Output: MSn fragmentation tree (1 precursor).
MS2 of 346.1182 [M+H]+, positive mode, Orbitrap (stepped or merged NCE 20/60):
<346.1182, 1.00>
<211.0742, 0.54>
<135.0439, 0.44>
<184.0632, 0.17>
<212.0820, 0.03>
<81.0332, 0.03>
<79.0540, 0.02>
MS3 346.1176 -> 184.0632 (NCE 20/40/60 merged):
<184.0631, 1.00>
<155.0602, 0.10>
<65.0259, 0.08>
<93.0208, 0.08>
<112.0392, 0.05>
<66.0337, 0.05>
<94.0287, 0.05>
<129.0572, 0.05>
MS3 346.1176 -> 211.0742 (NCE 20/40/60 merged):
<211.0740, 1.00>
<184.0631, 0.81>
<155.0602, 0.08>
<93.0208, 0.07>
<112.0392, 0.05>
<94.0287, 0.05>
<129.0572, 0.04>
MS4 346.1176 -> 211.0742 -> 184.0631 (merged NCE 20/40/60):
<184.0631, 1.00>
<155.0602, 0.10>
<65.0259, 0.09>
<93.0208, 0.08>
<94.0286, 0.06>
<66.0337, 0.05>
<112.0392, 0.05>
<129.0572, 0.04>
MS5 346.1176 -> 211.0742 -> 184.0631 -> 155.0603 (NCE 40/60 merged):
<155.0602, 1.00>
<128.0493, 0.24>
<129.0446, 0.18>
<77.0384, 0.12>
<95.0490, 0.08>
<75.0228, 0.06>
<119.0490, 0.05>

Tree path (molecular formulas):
C20H16N3O3+ -(C6H5N3O)-> C14H11O2+
What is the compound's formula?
C20H15N3O3
Putative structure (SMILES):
c1c(CNc2ccc(-c3nc4ncccc4o3)cc2)ccc2c1OCO2
Substance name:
N-(1,3-benzodioxol-5-ylmethyl)-4-([1,3]oxazolo[4,5-b]pyridin-2-yl)aniline
